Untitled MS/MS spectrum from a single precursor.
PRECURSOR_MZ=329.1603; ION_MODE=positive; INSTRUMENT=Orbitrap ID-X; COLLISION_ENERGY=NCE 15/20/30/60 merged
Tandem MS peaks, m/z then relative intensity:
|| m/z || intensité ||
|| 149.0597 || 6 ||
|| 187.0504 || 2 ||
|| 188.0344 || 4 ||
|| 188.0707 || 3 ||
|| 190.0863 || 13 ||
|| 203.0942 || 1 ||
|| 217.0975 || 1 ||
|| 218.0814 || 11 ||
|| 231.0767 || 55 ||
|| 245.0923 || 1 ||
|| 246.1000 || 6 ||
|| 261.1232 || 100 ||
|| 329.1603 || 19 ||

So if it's [M+H]+, the molecule itself is 329.1603 - 1.0073 = 328.1530 Da.
Neutral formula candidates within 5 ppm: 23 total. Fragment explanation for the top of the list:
C12H21ClN8O +1.0 ppm, 98%
C17H20N4O3 -1.6 ppm, 100%
C10H20N10OS -3.7 ppm, 97%
Parsimony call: C17H20N4O3 (-1.6 ppm, RDBE 10) beats C12H21ClN8O, which covers the fragments equally but needs more heteroatom kinds.
Which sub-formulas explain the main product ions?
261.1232 C14H17N2O3+, loss of C3H4N2
246.1000 C13H14N2O3+, loss of C4H7N2
231.0767 C12H11N2O3+, loss of C5H10N2
218.0814 C12H12NO3+, loss of C5H9N3
190.0863 C11H12NO2+, loss of C6H9N3O
Each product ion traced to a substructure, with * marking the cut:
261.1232 *CCNC(=O)c1cc2c(OC)ccc(OC)c2n1C
246.1000 *CNC(=O)c1cc2c(OC)ccc(OC)c2n1C
231.0767 *NC(=O)c1cc2c(OC)ccc(OC)c2n1C
218.0814 *C(=O)c1cc2c(OC)ccc(OC)c2n1C
Output: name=N-[2-(1H-imidazol-1-yl)ethyl]-4,7-dimethoxy-1-methyl-1H-indole-2-carboxamide; formula=C17H20N4O3; smiles=COc1ccc(OC)c2c1cc(C(=O)NCCn1ccnc1)n2C
